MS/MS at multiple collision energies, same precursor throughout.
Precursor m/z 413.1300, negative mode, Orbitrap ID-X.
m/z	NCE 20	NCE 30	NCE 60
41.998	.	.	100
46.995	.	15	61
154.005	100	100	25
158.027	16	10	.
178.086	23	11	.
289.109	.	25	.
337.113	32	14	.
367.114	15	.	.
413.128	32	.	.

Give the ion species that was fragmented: [M-H]-
Annotated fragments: 337.113 C17H22ClN2OS-; 178.086 C10H12NO2-; 158.027 C6H8NO2S-; 46.995 CH3S-; 41.998 CNO-
Give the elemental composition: C19H27ClN2O4S
Deduced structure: CC(C)CC(NC(=O)c1ccc(Cl)cc1)C(=O)NC(CCSC)C(=O)OC
